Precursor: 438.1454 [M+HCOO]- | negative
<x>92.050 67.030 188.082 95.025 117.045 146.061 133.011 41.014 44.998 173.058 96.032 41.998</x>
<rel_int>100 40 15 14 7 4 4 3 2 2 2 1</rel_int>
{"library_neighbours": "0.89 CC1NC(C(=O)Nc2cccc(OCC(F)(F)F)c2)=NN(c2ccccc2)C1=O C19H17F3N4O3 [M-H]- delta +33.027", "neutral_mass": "393.1471", "formula": "C17H23N5O4S", "fragments": "146.061 C9H8NO-; 117.045 C7H5N2-; 95.025 C4H3N2O-; 92.050 C6H6N-; 67.030 C3H3N2-", "groups": "amide, lactam, sulfone, tertiary amine, benzene ring", "smiles": "CC1N=C(C(=O)NCCN2CCS(=O)(=O)CC2)NN(c2ccccc2)C1=O", "instrument": "Orbitrap ID-X", "collision_energy": "60% (normalized)"}
